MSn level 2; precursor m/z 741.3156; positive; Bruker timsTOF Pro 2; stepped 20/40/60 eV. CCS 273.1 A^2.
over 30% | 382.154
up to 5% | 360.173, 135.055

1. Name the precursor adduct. [2M+Na]+
2. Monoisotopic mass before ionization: 359.1645
3. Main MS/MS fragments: 382.154 C19H22FN3NaO3+
4. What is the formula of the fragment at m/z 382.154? C19H22FN3NaO3+
5. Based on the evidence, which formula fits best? C19H22FN3O3
6. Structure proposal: c1cc(F)c(NC(=O)c2cc(C3CC3)n(C(C)(C)C)n2)cc1C(=O)OC
7. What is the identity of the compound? methyl 3-(1-tert-butyl-5-cyclopropyl-1H-pyrazole-3-amido)-4-fluorobenzoate
